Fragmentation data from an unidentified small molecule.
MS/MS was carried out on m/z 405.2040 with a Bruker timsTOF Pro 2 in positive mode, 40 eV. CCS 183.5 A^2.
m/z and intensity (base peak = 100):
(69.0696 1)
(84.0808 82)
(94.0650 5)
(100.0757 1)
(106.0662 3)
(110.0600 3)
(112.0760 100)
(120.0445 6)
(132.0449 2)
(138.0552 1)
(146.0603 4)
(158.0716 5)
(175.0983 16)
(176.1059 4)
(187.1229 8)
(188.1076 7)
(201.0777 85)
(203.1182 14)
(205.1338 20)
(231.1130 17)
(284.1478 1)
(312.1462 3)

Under [M+H]+, neutral M equals 405.2040 - 1.0073 = 404.1967 Da.
108 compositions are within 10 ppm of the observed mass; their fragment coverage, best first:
C17H27F3N6S -0.7 ppm, 100%
C19H25FN6O3 -1.2 ppm, 100%
C22H24N6O2 +1.6 ppm, 100%
C20H29N4O3P -2.5 ppm, 100%
Tied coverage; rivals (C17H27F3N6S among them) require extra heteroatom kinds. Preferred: C22H24N6O2, +1.6 ppm, RDBE 14.
Working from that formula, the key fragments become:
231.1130 C13H15N2O2+, loss of C9H10N4
205.1338 C12H17N2O+, loss of C10H8N4O
203.1182 C12H15N2O+, loss of C10H10N4O
201.0777 C10H9N4O+, loss of C12H16N2O
188.1076 C12H14NO+, loss of C10H11N5O
187.1229 C12H15N2+, loss of C10H10N4O2
175.0983 C9H11N4+, loss of C13H14N2O2
112.0760 C6H10NO+, loss of C16H15N5O
84.0808 C5H10N+, loss of C17H15N5O2; tetrahydropyridinium (piperidine type)
Annotated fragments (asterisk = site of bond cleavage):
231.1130 *C(=O)N1CCCC(C(=O)Nc2ccccc2)C1
205.1338 *N1CCCC(C(=O)Nc2ccccc2)C1
203.1182 *N1CCCC(C(=O)Nc2ccccc2)C1
201.0777 *C(=O)NCc1ccnc(-n2cccn2)c1
Best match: N3-phenyl-N1-{[2-(1H-pyrazol-1-yl)pyridin-4-yl]methyl}piperidine-1,3-dicarboxamide (C22H24N6O2), SMILES c1ccccc1NC(=O)C1CCCN(C(=O)NCc2ccnc(-n3cccn3)c2)C1
